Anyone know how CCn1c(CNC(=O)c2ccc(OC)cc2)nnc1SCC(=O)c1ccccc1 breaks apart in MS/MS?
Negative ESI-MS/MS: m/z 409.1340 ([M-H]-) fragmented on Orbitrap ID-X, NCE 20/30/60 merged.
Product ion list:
409.133 100 C21H21N4O3S-
381.102 19 C19H17N4O3S-
341.062 61
290.084 16
289.076 19 C13H13N4O2S-
259.119 73 C13H15N4O2-
227.049 38
155.039 27 C5H7N4S-
128.028 22 C4H6N3S-
82.995 21
69.045 27
